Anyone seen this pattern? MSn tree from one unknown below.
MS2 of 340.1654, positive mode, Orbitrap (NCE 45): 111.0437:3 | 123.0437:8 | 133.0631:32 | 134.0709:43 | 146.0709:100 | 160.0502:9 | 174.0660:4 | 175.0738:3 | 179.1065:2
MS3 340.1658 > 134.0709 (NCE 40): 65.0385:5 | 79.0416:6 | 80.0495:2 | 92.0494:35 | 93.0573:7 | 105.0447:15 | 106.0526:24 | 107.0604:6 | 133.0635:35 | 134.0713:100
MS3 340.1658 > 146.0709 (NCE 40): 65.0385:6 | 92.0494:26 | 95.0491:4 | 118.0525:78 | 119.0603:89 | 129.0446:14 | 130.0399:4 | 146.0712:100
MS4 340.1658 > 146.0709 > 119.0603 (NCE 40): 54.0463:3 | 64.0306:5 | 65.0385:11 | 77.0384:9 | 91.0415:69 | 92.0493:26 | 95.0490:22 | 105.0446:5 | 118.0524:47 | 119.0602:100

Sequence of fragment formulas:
C19H22N3O3+ -(C12H14O3)-> C7H8N3+
C19H22N3O3+ -(C11H14O3)-> C8H8N3+ -(CHN)-> C7H7N2+
adduct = [M+H]+
formula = C19H21N3O3
smiles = CCCCOc1cccc(OCC(=O)Nc2nc3ccccc3[nH]2)c1
